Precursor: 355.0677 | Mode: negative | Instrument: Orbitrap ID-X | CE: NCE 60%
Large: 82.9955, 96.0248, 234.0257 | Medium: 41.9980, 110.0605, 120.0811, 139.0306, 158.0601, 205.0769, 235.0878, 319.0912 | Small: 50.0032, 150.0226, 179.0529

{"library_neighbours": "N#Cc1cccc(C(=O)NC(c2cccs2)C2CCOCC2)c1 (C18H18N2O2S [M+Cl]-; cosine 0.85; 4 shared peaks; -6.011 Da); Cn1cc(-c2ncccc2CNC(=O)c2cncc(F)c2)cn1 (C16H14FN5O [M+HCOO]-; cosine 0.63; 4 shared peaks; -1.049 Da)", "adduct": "[M+Cl]-", "neutral_mass": "320.0995", "formula": "C16H17FN2O2S", "fragments": "319.0912 C16H16FN2O2S-; 110.0605 C6H8NO-; 96.0248 C5H3FN-; 82.9955 C4H3S-; 41.9980 CNO-", "neutral_losses": "ClH (hydrogen chloride) to 319.0912", "smiles": "Fc1cncc(C(=O)NC(c2cccs2)C2CCOCC2)c1"}
